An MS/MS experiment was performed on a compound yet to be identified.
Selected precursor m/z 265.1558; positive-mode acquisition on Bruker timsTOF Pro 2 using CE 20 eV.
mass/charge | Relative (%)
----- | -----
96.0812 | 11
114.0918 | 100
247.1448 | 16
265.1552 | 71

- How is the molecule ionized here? [M+H]+
- If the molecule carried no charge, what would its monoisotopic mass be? 264.1474
- Give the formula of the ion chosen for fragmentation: C14H21N2O3+
- Dominant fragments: 247.1448 C14H19N2O2+; 114.0918 C6H12NO+; 96.0812 C6H10N+
- Give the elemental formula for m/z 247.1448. C14H19N2O2+
- Which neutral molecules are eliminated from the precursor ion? H2O (water) to 247.1448
- Predicted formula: C14H20N2O3
- Structure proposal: COc1cccc(NC(=O)CN2CCCC(O)C2)c1
